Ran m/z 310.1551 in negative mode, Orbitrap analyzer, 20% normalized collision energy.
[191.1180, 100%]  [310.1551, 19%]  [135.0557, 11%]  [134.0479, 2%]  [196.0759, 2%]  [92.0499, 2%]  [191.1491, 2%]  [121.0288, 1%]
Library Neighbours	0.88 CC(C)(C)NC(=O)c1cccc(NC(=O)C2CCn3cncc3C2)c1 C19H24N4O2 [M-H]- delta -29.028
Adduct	[M-H]-
Neutral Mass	311.1634
Formula	C18H21N3O2
Rdbe	10
Smiles	c1ccccc1C(=O)N(NC(=O)Nc1ccccc1)C(C)(C)C
